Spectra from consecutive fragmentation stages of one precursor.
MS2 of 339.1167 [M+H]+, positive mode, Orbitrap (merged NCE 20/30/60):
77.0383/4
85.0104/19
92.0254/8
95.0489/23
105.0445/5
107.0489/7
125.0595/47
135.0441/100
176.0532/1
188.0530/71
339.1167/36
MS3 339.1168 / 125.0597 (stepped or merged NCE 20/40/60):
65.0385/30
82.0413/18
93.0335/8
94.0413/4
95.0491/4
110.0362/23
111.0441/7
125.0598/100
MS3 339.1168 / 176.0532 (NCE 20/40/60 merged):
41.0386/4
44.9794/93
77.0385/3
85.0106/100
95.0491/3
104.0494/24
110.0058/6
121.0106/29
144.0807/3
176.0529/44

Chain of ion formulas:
C19H19N2O2S+, minus C9H9NO2 gives C10H10NS+
1. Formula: C19H18N2O2S
2. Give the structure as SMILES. COc1cccc(C(=O)NCCc2csc(-c3ccccc3)n2)c1
